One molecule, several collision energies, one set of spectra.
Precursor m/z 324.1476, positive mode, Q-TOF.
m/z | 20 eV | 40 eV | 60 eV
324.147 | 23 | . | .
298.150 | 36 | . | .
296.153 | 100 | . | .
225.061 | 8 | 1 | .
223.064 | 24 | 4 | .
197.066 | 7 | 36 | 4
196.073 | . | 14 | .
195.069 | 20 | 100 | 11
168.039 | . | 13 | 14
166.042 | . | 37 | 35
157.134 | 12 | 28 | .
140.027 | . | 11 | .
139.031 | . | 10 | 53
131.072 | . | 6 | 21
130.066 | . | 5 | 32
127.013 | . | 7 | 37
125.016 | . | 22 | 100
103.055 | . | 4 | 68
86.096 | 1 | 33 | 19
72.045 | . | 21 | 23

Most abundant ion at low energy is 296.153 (C15H23ClN3O+); at high energy it is 125.016 (C7H6Cl+).
ADDUCT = [M+H]+
FORMULA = C16H22ClN3O2
SMILES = C1(=O)NCCN(CC(=O)NCC(C)C)C1c1ccccc1Cl
